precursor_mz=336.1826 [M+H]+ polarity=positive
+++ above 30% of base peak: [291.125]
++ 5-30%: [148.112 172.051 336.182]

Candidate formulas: C16H30FNOS2 (+0.1 ppm), C19H21N5O (+2.1 ppm), C8H24ClF2N9O (-2.1 ppm), C18H26ClN3O (-3.3 ppm), C19H29NS2 (+3.5 ppm); 26 CHNOPSFCl formulas within 10 ppm
Which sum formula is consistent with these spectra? C19H21N5O
Title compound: N-[2-(dimethylamino)-1-phenylethyl]-4-(1H-1,2,4-triazol-5-yl)benzamide
Structure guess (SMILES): CN(C)CC(NC(=O)c1ccc(-c2ncn[nH]2)cc1)c1ccccc1
Which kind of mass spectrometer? Bruker timsTOF Pro 2
Energy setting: 20 eV
CCS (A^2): 190.5
